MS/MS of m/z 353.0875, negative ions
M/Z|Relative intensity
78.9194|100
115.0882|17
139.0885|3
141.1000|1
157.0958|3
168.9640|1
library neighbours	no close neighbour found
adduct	[M-H]-
neutral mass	354.0943
formula	C16H23BrN2O2
diagnostic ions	78.9194 = bromide
smiles	CC(=O)NC(C(=O)NC(C)Cc1ccc(Br)cc1)C(C)C
name	N-[1-(4-bromophenyl)propan-2-yl]-2-acetamido-3-methylbutanamide
instrument	Bruker timsTOF Pro 2
collision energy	40 eV
ccs	180.0
